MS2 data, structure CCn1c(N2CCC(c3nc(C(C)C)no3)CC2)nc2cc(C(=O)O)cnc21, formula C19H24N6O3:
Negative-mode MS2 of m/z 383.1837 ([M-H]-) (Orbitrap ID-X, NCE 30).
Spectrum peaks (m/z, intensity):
strong (>30%): 296.1382 339.1927 [C18H23N6O-]
medium (5-30%): 299.0889 190.0974 383.1829 [C19H23N6O3-] 269.1107
